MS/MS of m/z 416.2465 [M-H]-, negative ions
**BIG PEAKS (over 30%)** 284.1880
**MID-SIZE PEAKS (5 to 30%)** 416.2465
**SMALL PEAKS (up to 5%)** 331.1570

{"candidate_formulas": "C23H36N3O2P (-1.8 ppm), C24H36ClN3O (-2.2 ppm), C25H31N5O (+2.2 ppm), C20H37FN3O3P (-4.5 ppm); 25 CHNOPSFCl formulas within 5 ppm", "formula": "C25H31N5O", "precursor_ion": "C25H30N5O-", "smiles": "O=C(CCc1ccccc1)N1CCCC2(C1)Nc1cccnc1N=C2NC1CCCC1", "instrument": "Orbitrap ID-X", "collision_energy": "NCE 30%"}
